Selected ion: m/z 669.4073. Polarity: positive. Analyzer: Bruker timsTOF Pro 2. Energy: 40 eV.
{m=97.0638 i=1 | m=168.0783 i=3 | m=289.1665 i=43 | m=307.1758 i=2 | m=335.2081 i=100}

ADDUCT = [2M+H]+
FORMULA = C17H26N4O3
FRAGMENTS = 335.2081 C17H27N4O3+; 289.1665 C15H21N4O2+
SMILES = CCOC(=O)c1ncn(C2CCN(C(=O)C3(C)CCC3)CC2)c1N
